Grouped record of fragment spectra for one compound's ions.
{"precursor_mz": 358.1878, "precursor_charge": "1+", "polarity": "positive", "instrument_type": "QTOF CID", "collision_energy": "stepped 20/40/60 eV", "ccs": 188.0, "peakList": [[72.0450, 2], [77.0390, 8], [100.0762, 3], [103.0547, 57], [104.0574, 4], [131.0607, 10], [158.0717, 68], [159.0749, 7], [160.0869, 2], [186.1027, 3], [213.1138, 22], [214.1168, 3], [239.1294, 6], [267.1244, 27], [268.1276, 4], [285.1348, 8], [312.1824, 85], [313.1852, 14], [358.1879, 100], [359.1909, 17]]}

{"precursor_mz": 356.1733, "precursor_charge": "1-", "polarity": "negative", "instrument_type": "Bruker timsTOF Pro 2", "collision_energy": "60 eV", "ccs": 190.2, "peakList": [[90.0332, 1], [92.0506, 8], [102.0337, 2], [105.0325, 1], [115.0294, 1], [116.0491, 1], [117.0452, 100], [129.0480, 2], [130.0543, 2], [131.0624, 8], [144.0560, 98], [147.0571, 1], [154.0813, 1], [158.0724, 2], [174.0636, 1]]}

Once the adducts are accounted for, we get 357.1805 from 358.1878 as [M+H]+, 357.1806 from 356.1733 as [M-H]-.
{"formula": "C18H23N5O3", "fragments": "from the [M+H]+ precursor, 312.1824 C17H22N5O+; 285.1348 C15H17N4O2+; 267.1244 C15H15N4O+; 213.1138 C12H13N4+; 158.0717 C9H8N3+", "smiles": "CN(C)C(=O)C1CCC(C(=O)O)N(Cc2ncn(-c3ccccc3)n2)C1", "name": "5-(dimethylcarbamoyl)-1-[(1-phenyl-1H-1,2,4-triazol-3-yl)methyl]piperidine-2-carboxylic acid"}
